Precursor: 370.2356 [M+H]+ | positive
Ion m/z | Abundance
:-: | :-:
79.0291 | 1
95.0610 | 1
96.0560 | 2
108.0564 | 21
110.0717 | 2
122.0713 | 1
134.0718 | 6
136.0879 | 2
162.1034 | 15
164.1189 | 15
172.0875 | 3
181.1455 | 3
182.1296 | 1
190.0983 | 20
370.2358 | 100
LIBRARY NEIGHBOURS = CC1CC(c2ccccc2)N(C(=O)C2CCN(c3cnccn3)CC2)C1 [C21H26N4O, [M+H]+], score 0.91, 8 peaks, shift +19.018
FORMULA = C19H27N7O
FRAGMENTS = 190.0983 C10H12N3O+, 164.1189 C9H14N3+, 108.0564 C5H6N3+
SMILES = Cn1nccc1N1CCCC(NC(=O)C2CCN(c3cnccn3)CC2)C1
NAME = N-[1-(1-methyl-1H-pyrazol-5-yl)piperidin-3-yl]-1-(pyrazin-2-yl)piperidine-4-carboxamide
INSTRUMENT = Bruker timsTOF Pro 2
COLLISION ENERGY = 20/40/60 eV combined
CCS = 179.3
